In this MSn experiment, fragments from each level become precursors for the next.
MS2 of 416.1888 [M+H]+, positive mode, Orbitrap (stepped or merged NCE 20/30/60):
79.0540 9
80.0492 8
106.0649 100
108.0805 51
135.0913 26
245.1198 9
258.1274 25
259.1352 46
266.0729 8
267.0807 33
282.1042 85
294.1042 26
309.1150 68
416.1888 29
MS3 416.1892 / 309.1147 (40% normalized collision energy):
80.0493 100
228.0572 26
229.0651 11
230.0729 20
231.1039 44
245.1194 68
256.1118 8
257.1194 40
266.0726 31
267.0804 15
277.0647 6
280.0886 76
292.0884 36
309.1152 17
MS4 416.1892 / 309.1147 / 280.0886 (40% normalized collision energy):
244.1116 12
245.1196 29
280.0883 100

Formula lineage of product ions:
C26H27ClN3+, minus C7H9N gives C19H18ClN2+, minus CH3N gives C18H15ClN+
Based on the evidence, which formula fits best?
C26H26ClN3
Chemical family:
Organoheterocyclic compounds / Benzocycloheptapyridines
Compound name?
Rupatadine
Which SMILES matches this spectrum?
Cc1cncc(CN2CCC(=C3c4ccc(Cl)cc4CCc4cccnc43)CC2)c1
